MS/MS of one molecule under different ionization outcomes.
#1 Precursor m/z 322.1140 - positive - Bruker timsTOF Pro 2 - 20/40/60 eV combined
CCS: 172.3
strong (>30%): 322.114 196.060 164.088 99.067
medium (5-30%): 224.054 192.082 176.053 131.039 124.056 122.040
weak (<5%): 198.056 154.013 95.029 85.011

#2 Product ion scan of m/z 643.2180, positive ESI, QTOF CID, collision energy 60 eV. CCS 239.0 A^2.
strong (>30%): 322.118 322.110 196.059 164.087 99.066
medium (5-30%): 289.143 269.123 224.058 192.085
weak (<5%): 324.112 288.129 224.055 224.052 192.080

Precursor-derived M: 321.1067 from 322.1140 as [M+H]+; 321.1054 from 643.2180 as [2M+H]+.
{"formula": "C14H16FN5OS", "fragments": "from the [2M+H]+ precursor, 196.059 C10H11FNS+, 164.087 C10H11FN+, 99.066 C3H7N4+", "smiles": "Cn1c(N)nnc1SC1CCCN(c2ccccc2F)C1=O"}
